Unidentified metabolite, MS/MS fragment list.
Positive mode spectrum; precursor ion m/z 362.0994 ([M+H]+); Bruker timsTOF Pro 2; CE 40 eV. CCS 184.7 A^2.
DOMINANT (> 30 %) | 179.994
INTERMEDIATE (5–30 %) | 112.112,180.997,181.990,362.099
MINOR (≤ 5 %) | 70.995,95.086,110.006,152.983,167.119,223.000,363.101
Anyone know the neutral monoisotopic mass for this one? 361.0919. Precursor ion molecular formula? C17H20N3O2S2+. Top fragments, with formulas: 179.994 C8H6NS2+, 167.119 C9H15N2O+, 112.112 C7H14N+. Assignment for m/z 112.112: C7H14N+. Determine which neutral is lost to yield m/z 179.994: C9H14N2O2. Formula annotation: C17H19N3O2S2. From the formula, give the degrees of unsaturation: 10. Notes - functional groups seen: imide; urea; thiophene; thiazole. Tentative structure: O=C1NC2(CCCCCC2)C(=O)N1Cc1csc(-c2cccs2)n1.
